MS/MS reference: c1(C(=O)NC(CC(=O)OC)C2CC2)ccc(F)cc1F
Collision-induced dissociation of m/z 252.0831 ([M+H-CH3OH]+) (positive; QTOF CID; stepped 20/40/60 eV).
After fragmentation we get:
67.054/4 C5H7+, 95.049/9 C6H7O+, 113.020/32 C6H3F2+, 141.015/100 C7H3F2O+, 158.042/4 C7H6F2NO+, 210.073/15 C11H10F2NO+, 252.083/5 C13H12F2NO2+
